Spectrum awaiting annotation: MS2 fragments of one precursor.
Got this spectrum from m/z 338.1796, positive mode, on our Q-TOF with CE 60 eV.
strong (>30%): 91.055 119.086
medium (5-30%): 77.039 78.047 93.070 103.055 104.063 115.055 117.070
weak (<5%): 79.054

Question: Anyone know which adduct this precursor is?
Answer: [M+H]+
Question: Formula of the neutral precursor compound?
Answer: C18H27NO3S
Question: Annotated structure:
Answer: CCc1cccc(CN(CC2CCCO2)C2CCS(=O)(=O)C2)c1
Question: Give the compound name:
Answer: 3-{[(3-ethylphenyl)methyl][(oxolan-2-yl)methyl]amino}-1lambda6-thiolane-1,1-dione
